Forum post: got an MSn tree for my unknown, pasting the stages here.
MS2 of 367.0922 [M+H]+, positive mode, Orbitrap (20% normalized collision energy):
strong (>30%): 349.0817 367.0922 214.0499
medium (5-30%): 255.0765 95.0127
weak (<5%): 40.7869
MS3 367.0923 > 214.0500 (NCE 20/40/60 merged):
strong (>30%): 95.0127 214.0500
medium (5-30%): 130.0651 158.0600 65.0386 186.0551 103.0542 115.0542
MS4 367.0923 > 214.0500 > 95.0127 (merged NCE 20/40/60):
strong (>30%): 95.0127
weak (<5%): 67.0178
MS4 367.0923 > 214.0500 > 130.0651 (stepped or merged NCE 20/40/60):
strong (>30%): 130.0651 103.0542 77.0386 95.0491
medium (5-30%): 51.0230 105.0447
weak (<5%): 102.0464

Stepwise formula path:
C19H15N2O6+ -(C7H7NO3)-> C12H8NO3+ -(C7H5NO)-> C5H3O2+
Composition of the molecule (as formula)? C19H14N2O6
What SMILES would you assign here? O=C(Nc1ccc(O)c(C(=O)O)c1)c1cccc(NC(=O)c2ccco2)c1
